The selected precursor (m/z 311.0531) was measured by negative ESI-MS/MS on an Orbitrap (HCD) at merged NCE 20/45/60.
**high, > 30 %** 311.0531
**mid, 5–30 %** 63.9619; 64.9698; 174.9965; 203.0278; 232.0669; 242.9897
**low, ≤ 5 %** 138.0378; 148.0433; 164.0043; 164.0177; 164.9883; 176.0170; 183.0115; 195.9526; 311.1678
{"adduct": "[M-H]-", "formula": "C13H16N2O3S2", "smiles": "Cn1c(=O)sc2cc(S(=O)(=O)NC3CCCC3)ccc21"}
